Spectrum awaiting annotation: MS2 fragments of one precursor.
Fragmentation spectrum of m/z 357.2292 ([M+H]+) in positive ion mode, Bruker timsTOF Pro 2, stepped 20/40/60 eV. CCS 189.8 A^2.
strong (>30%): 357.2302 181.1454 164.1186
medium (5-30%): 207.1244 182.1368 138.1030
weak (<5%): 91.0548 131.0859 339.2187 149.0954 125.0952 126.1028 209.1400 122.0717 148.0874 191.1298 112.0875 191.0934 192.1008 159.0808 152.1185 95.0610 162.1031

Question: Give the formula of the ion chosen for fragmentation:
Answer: C20H29N4O2+
Question: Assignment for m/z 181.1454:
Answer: C9H17N4+
Question: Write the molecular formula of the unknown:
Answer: C20H28N4O2
Question: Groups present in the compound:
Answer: amide; alcohol; benzene ring
Question: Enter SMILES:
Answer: CC(C)c1nc2n(n1)CC(NC(=O)C(C)(O)C(C)c1ccccc1)CC2
